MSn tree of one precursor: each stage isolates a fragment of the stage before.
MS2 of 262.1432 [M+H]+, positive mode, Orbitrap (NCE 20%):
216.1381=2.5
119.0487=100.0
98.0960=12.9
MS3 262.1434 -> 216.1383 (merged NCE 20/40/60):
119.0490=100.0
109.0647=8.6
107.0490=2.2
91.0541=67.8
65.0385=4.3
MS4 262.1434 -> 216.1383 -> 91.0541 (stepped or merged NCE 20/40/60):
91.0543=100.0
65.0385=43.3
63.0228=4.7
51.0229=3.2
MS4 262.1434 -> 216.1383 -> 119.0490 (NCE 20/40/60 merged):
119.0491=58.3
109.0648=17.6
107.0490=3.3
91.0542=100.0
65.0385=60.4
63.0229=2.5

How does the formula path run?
C15H20NO3+ -(CH2O2)-> C14H18NO+ -(C7H11NO)-> C7H7+
C15H20NO3+ -(CH2O2)-> C14H18NO+ -(C6H11N)-> C8H7O+
Anyone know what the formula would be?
C15H19NO3
In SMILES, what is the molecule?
Cc1ccccc1C(=O)NC1(C(=O)O)CCCCC1
Library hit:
1-(2-methylbenzamido)cyclohexane-1-carboxylic acid
